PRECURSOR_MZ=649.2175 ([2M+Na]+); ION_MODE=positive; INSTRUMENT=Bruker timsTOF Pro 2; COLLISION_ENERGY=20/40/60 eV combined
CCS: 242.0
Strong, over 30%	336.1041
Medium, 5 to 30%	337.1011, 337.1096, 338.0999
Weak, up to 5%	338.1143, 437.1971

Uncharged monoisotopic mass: 313.1148. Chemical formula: C15H20FNO3S. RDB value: 6.
